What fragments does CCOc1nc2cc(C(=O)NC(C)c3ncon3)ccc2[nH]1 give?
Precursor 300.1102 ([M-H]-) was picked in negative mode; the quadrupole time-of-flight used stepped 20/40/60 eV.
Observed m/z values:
# S 30-100%
201.055 / 202.062 / 230.093
# M 5-30%
69.009 / 131.025 / 132.033 / 133.040 / 159.020 / 159.056 / 300.110
# W 0-5%
158.049
